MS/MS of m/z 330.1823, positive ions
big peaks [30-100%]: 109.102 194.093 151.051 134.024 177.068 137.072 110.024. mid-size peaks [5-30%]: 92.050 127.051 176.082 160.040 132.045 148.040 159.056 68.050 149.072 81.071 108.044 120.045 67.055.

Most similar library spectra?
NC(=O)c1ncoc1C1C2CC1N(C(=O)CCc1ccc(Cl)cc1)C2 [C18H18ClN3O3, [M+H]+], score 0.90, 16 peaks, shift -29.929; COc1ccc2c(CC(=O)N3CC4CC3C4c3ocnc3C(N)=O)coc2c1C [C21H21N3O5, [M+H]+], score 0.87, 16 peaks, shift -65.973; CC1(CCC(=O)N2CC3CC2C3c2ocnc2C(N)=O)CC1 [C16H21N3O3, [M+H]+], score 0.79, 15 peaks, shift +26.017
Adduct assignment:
[M+H]+
Which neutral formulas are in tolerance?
C16H28NO4P (-1.7 ppm), C18H23N3O3 (+3.3 ppm), C12H25F2N3O5 (-3.7 ppm); 35 CHNOPSFCl formulas within 10 ppm
From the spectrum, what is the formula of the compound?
C18H23N3O3
Translate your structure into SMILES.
C1CC2(CCC1C(=O)N1CC3CC1C3c1ocnc1C(N)=O)CC2
MS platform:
Bruker timsTOF Pro 2
Which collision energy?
40 eV
